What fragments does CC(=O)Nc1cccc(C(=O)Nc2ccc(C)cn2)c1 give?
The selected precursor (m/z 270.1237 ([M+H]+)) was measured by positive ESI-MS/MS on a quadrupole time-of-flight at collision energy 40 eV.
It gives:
strong (>30%): 92.0495 134.0605 162.0555
medium (5-30%): 65.0385 93.0336 106.0650 110.0602 143.0607 210.1028
weak (<5%): 79.0540 102.0338
